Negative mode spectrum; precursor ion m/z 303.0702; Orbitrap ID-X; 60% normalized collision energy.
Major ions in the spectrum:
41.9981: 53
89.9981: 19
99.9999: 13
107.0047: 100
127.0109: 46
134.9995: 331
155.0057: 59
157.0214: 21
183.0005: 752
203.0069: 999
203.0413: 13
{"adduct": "[M-H]-", "formula": "C11H11F3N4O3", "smiles": "O=C1CN(C(=O)Nc2cc(C(F)(F)F)c[nH]c2=O)CCN1"}
